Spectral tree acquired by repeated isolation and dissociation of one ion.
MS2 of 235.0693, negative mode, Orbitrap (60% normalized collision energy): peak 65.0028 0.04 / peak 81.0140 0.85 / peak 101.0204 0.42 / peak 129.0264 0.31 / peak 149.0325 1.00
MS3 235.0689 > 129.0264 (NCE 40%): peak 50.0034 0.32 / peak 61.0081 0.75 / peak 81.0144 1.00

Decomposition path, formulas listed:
C9H10F3N2O2- -(C4H7FO2)-> C5H3F2N2-
Which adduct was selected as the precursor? [M-H]-
Anyone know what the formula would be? C9H11F3N2O2
Compound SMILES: Cc1cc(C(F)(F)F)nn1CC(C)C(=O)O
